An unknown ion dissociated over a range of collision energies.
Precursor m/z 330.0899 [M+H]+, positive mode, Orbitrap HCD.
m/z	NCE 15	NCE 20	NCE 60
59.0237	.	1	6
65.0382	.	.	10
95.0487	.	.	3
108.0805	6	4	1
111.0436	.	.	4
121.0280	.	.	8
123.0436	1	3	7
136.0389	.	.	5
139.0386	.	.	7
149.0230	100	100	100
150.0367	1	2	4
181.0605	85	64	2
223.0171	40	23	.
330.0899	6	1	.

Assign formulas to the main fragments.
223.0171 C9H7N2O3S+; 181.0605 C8H9N2O3+; 149.0230 C8H5O3+; 65.0382 C5H5+
Elemental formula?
C16H15N3O3S
Proposed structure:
Cc1cccc(NC(=S)NNC(=O)c2ccc3c(c2)OCO3)c1
